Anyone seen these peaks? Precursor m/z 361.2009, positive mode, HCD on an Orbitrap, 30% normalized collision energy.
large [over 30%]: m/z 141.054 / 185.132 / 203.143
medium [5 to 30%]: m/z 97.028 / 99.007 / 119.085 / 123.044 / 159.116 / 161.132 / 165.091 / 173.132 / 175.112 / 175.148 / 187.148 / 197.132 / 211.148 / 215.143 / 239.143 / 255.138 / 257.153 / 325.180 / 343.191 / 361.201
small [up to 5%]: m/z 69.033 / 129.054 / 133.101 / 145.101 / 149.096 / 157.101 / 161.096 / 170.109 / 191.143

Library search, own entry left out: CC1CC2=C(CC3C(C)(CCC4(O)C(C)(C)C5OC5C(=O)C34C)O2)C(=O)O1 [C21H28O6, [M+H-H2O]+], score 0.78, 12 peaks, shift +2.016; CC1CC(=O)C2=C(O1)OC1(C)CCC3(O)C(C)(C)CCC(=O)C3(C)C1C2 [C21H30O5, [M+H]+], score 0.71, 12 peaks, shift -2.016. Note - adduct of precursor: [M+H]+. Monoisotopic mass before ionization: 360.1937. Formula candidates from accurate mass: C21H28O5 (-0.1 ppm), C17H24F4N4 (-0.2 ppm), C22H32S2 (-2.6 ppm), C14H25FN6O4 (+4.1 ppm), C11H30Cl2N8O (+4.6 ppm); 25 CHNOPSFCl formulas within 5 ppm. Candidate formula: C21H28O5. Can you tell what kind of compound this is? Naphthopyrans. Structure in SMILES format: O1C2=C(CC3C1(C)CCC1C(C)(C)C4OC4C(=O)C31C)C(=O)CC(C)O2.
